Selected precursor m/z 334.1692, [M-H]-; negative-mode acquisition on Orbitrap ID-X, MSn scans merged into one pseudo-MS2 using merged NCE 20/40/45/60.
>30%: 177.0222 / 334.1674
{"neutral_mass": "335.1764", "formula": "C18H26ClN3O", "name": "Hydroxychloroquine", "smiles": "CCN(CCO)CCCC(C)Nc1ccnc2cc(Cl)ccc12"}
